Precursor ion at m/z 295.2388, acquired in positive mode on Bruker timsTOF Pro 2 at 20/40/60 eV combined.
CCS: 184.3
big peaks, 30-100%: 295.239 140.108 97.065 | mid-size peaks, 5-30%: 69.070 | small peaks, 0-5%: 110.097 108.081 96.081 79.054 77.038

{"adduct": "[M+H]+", "precursor_ion": "C17H31N2O2+", "formula": "C17H30N2O2", "smiles": "O=C(CN1CCC2(CCOC2)C1)NCCC1CCCCC1"}
